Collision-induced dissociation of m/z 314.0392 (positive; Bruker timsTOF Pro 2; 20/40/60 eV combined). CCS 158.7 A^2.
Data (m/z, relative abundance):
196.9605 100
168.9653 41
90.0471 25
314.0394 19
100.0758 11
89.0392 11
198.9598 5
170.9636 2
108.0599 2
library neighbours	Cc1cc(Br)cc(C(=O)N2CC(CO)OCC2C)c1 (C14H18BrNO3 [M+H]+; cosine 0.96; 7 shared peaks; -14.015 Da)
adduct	[M+H]+
formula	C13H16BrNO3
fragments	196.9605 C8H6BrO+, 168.9653 C7H6Br+, 90.0471 C7H6+
smiles	Cc1ccc(Br)c(C(=O)N2CC(O)CC2CO)c1
name	(3R,5S)-1-(2-bromo-5-methylbenzoyl)-5-(hydroxymethyl)pyrrolidin-3-ol
